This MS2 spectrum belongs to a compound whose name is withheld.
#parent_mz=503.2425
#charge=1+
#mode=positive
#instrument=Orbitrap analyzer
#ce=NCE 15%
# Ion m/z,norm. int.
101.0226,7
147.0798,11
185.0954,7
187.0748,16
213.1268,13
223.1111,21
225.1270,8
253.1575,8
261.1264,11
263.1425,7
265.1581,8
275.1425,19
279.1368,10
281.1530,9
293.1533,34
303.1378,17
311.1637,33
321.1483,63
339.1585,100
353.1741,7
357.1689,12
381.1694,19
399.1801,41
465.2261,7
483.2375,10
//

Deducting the [M+H]+ adduct from the precursor gives 503.2425 - 1.0073 = 502.2352 Da.
Elemental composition C28H35FO7 (-2.9 ppm, RDBE 11), picked from 128 formulas within 5 ppm.
Fragment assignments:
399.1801 C23H27O6+, loss of C5H9FO
339.1585 C21H23O4+, loss of C7H13FO3
321.1483 C21H21O3+, loss of C7H15FO4
311.1637 C20H23O3+, loss of C8H13FO4
223.1111 C16H15O+, loss of C12H21FO6
Chemotaxonomic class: Steroids and steroid derivatives / Pregnane steroids
Result: amcinonide | C28H35FO7 | CC(=O)OCC(=O)C12OC3(CCCC3)OC1CC1C3CCC4=CC(=O)C=CC4(C)C3(F)C(O)CC12C
Because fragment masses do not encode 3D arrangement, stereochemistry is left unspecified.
